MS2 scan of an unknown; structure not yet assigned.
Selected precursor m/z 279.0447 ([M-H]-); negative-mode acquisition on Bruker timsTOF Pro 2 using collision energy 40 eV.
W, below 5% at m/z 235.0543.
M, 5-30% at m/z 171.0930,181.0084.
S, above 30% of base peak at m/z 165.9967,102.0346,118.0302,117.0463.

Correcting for [M-H]-, the parent compound comes out at 279.0447 + 1.0073 = 280.0520 Da.
Taking C12H12N2O4S from the 52 candidates at 10 ppm (+0.7 ppm error, RDBE 8).
Peak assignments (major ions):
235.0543 C11H11N2O2S-, loss of carbon dioxide (CO2)
181.0084 C7H5N2O2S-, loss of C5H6O2
165.9967 C7H4NO2S-, loss of C5H7NO2
102.0346 C7H4N-, loss of C5H7NO4S
Q: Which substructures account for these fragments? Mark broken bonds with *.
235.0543 *C1CCN(S(=O)(=O)c2ccc(C#N)cc2)C1
181.0084 *N(*)S(=O)(=O)c1ccc(C#N)cc1
165.9967 *S(=O)(=O)c1ccc(C#N)cc1
102.0346 *c1ccc(C#N)cc1
Match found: C12H12N2O4S / C1CN(S(=O)(=O)c2ccc(C#N)cc2)CC1C(=O)O
